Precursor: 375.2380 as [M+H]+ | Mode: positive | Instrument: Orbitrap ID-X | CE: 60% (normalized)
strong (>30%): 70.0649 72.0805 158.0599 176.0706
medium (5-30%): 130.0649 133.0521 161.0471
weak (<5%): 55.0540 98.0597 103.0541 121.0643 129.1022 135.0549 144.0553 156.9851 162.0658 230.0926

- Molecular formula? C20H30N4O3
- Please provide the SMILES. CNC(=O)C1CCCN1C(=O)NCC(c1cccc(OC)c1)N1CCCC1
